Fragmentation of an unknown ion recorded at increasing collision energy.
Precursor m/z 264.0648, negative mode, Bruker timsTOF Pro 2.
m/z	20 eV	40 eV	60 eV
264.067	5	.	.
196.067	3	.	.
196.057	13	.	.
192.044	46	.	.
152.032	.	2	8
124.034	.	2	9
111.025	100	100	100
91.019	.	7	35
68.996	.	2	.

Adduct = [M-H]-
Fragments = 196.057 C10H8F2NO-; 111.025 C6H4FO-; 91.019 C6H3O-
Formula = C11H11F4NO2
Smiles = CC(Oc1ccc(F)cc1)C(=O)NCC(F)(F)F
